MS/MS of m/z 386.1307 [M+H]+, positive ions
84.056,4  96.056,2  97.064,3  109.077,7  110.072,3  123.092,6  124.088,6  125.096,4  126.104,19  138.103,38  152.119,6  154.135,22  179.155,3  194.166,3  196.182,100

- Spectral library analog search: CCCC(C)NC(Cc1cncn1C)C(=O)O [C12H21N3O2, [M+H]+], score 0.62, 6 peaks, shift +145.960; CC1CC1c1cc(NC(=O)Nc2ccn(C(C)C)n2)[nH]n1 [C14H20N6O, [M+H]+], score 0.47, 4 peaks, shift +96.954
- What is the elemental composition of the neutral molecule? C17H24ClN3O3S
- Parent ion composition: C17H25ClN3O3S+
- Major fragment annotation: 196.182 C11H22N3+; 154.135 C8H16N3+; 138.103 C7H12N3+; 126.104 C6H12N3+; 109.077 C6H9N2+
- Functional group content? phenol; sulfonamide; benzene ring; pyrazole; aryl chloride
- Molecular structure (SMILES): CC(C)CCn1ncc(NS(=O)(=O)c2cccc(Cl)c2O)c1C(C)C
- Instrument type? Bruker timsTOF Pro 2
- CE: 40 eV
- CCS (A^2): 190.8
